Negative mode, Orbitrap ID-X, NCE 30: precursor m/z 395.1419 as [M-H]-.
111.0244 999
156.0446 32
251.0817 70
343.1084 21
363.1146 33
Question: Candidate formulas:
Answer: C22H21FN2O4 (+1.6 ppm), C10H24F4N8S2 (-2.5 ppm), C19H34Cl2S2 (+3.2 ppm), C16H22FN6O3P (+4.2 ppm); 65 CHNOPSFCl formulas within 5 ppm
Question: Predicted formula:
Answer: C22H21FN2O4
Question: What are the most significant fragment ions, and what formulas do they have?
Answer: 363.1146 C21H16FN2O3-, 251.0817 C15H11N2O2-, 111.0244 C9H3-
Question: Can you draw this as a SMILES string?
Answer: COC(=O)C1CC(Oc2ccccc2F)CN1C(=O)Cc1c[nH]c2ccccc12
